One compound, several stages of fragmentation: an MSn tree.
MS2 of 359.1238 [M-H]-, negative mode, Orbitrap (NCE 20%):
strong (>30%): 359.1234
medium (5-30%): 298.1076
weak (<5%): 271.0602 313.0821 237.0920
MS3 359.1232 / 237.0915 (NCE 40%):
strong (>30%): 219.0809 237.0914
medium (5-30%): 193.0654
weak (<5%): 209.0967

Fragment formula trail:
C18H19N2O6-, minus C2H6N2O4 gives C16H13O2-
1. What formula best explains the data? C18H20N2O6
2. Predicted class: Carboxylic acids and derivatives / Amino acids, peptides, and analogues
3. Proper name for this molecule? L,L-dityrosine
4. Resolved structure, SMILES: NC(Cc1ccc(O)c(-c2cc(CC(N)C(=O)O)ccc2O)c1)C(=O)O
